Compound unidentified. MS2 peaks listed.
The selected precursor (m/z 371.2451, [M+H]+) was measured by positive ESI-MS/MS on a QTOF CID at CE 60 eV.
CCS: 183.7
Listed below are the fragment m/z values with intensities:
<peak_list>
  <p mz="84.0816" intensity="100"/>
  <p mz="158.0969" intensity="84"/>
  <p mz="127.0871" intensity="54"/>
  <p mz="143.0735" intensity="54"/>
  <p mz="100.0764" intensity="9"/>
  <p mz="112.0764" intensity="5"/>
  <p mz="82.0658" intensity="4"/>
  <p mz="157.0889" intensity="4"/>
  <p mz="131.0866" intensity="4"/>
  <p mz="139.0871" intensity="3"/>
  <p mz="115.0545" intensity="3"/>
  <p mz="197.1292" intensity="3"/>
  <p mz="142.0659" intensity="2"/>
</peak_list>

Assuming [M+H]+, what neutral mass results? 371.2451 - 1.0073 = 370.2378 Da.
For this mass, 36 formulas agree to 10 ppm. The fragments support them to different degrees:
C21H30N4O2 +2.6 ppm, 68%
C14H27FN10O +6.7 ppm, 68%
C26H30N2 -8.3 ppm, 46%
Candidate C21H30N4O2 preferred (+2.6 ppm, RDBE 9); candidates such as C14H27FN10O achieve the same coverage only with more heteroatom kinds.
So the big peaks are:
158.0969 C11H12N+, loss of C10H19N3O2
157.0889 C11H11N+, loss of C10H20N3O2
143.0735 C10H9N+, loss of C11H22N3O2
139.0871 C7H11N2O+, loss of C14H20N2O
127.0871 C6H11N2O+, loss of C15H20N2O
112.0764 C6H10NO+, loss of C15H21N3O
100.0764 C5H10NO+, loss of C16H21N3O; methylene-morpholinium
84.0816 C5H10N+, loss of C16H21N3O2
82.0658 C5H8N+, loss of C16H23N3O2
Fragmentation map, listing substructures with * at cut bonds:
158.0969 *CCc1c[nH]c2cccc(C)c12
157.0889 *CCc1c[nH]c2cccc(C)c12
143.0735 *Cc1c[nH]c2cccc(C)c12
100.0764 *CN1CCOCC1
Hit: (2S)-N-[2-(4-methyl-1H-indol-3-yl)ethyl]-2-[(morpholin-4-yl)methyl]pyrrolidine-1-carboxamide, C21H30N4O2, Cc1cccc2[nH]cc(CCNC(=O)N3CCCC3CN3CCOCC3)c12
Positional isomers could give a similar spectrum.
